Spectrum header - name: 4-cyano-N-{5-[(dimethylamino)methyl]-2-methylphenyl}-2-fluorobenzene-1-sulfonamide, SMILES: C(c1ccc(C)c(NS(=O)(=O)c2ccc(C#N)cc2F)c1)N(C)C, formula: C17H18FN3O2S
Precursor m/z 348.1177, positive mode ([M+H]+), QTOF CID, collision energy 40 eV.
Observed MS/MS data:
major (30-100%)	91.055 [C7H7+] 119.073 [C8H9N+]
moderate (5-30%)	118.066 [C8H8N+] 212.087 219.092 303.060 [C15H12FN2O2S+]
minor (0-5%)	104.050 [C7H6N+] 106.066 134.061 183.988 [C7H3FNO2S+] 224.075 239.098
